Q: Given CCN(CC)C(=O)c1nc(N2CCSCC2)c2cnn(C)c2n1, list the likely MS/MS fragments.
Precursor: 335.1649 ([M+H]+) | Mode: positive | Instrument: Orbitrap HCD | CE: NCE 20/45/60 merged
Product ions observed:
58.9948 [2] C2H3S+
74.0057 [3] C2H4NS+
87.0260 [16] C4H7S+
102.0368 [5] C4H8NS+
135.0436 [4]
147.0663 [4]
174.0774 [7] C8H8N5+
179.0381 [4]
206.0494 [15] C8H8N5S+
234.0803 [4] C10H12N5S+
252.0913 [94]
335.1642 [100] C15H23N6OS+
